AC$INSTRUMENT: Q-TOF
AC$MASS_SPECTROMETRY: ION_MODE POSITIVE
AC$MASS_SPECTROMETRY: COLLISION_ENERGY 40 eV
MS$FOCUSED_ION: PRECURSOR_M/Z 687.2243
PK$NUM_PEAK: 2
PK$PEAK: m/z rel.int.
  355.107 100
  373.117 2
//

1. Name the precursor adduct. [2M+Na]+
2. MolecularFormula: C17H17FN2O4
